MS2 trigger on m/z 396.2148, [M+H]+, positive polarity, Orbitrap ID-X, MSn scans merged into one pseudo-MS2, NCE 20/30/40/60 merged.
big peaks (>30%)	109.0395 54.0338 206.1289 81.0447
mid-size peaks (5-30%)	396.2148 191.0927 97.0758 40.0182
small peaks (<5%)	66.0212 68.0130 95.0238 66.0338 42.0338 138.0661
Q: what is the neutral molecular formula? C20H25N7O2. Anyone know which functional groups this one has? amide; piperidine; imidazole; pyrazole; pyrimidine. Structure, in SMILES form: Cc1cc(C)n(-c2cc(OCC3CCN(C(=O)c4cncn4C)CC3)ncn2)n1.
